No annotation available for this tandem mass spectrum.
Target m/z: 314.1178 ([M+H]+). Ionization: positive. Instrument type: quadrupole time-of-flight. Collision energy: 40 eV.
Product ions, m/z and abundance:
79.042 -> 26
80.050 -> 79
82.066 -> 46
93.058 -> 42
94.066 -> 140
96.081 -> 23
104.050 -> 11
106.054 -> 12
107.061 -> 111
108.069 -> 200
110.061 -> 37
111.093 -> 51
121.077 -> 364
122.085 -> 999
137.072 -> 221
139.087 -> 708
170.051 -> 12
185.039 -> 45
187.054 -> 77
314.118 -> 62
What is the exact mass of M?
313.1096
Top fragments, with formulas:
122.085 C7H10N2+; 121.077 C7H9N2+; 108.069 C6H8N2+; 107.061 C6H7N2+; 94.066 C6H8N+
Formula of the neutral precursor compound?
C13H19N3O4S
Write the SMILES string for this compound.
CC1CN(S(=O)(=O)c2ccc(N(C)C)nc2)CC1C(=O)O
